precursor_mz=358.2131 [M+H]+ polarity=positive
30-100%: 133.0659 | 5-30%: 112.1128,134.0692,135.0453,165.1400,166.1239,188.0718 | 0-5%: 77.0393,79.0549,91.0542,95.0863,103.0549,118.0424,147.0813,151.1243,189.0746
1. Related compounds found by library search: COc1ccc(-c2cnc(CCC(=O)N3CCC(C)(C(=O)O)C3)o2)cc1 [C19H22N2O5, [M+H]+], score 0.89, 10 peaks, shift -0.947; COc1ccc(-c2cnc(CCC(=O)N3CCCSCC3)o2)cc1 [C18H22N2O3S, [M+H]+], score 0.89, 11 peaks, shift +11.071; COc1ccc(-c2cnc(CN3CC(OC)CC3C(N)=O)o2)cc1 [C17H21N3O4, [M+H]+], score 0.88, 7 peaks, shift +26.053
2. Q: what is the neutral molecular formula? C20H27N3O3
3. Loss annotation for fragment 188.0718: C9H18N2O
4. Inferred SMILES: COc1ccc(-c2cnc(CCC(=O)N3CCCC(C)C3CN)o2)cc1
5. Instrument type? Bruker timsTOF Pro 2
6. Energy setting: 60 eV
7. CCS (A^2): 192.4
